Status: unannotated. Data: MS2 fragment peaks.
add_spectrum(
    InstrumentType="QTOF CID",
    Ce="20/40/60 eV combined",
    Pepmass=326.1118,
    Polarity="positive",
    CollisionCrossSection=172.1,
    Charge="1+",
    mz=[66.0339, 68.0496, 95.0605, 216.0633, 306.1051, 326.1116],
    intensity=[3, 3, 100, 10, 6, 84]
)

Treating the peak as [M+H]+ leaves a neutral of 326.1118 - 1.0073 = 325.1045 Da.
Formula: C15H14F3N3O2, +2.2 ppm, RDBE 9 (one of 59 candidates at 10 ppm).
Taking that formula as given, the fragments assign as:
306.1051 C15H14F2N3O2+, loss of hydrogen fluoride (FH)
216.0633 C10H9F3NO+, loss of C5H6N2O
95.0605 C5H7N2+, loss of C10H8F3NO2
68.0496 C4H6N+, loss of C11H9F3N2O2
66.0339 C4H4N+, loss of C11H11F3N2O2
Spectrum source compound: Cc1ccn(CC(=O)N2CCOc3c2cccc3C(F)(F)F)n1, C15H14F3N3O2.
